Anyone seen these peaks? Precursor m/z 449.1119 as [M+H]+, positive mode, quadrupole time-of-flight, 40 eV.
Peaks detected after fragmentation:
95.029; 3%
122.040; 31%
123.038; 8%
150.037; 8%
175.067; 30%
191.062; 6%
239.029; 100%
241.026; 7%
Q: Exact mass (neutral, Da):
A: 448.1039
Q: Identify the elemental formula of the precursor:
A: C20H22FN4O3S2+
Q: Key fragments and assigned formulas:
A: 175.067 C10H8FN2+; 150.037 C8H8NS+; 95.029 C6H4F+
Q: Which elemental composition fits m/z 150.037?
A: C8H8NS+
Q: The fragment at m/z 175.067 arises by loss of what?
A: C10H14N2O3S2
Q: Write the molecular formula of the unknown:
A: C20H21FN4O3S2
Q: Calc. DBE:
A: 12
Q: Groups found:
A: amide, sulfonamide, thioether, benzene ring, pyrazole, aryl fluoride
Q: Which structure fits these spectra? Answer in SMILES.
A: O=C(CN(C)S(=O)(=O)c1cnn(-c2ccc(F)cc2)c1C)Nc1ccccc1SC
Q: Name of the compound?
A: 2-[N-methyl-1-(4-fluorophenyl)-5-methyl-1H-pyrazole-4-sulfonamido]-N-[2-(methylsulfanyl)phenyl]acetamide
